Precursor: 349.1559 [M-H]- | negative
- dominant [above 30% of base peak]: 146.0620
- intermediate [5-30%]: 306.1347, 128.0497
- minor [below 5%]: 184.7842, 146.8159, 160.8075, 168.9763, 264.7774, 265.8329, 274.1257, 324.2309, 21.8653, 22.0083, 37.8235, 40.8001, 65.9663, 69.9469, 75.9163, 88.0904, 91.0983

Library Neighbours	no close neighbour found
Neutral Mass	350.1630
Candidate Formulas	C21H22N2O3 (+0.4 ppm), C10H25ClF2N6O3 (-3.7 ppm), C13H26F4N2O2S (-5.5 ppm), C17H18N8O (+8.1 ppm); 56 CHNOPSFCl formulas within 10 ppm
Formula	C21H22N2O3
Smiles	O=C(CCN1C(=O)CCc2ccccc21)NC1c2ccccc2CC1O
Name	N-[(1S,2R)-2-hydroxy-2,3-dihydro-1H-inden-1-yl]-3-(2-oxo-1,2,3,4-tetrahydroquinolin-1-yl)propanamide
Instrument	Bruker timsTOF Pro 2
Collision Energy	40 eV
Ccs	191.9
